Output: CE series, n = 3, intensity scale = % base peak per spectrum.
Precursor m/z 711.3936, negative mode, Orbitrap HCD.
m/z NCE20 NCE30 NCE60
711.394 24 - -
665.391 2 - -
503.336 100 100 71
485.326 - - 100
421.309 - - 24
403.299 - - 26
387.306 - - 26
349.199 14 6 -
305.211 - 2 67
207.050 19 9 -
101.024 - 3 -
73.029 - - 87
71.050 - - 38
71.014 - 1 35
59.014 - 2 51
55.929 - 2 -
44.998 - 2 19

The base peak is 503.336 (C30H47O6-) when the collision energy is low and 485.326 (C30H45O5-) when it is high.
ADDUCT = [M+HCOO]-
FORMULA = C36H58O11
SMILES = CC1(C)CCC2(C(=O)OC3OC(CO)C(O)C(O)C3O)CCC3(C)C(=CCC4C5(C)CC(O)C(O)C(C)(C)C5C(O)CC43C)C2C1O
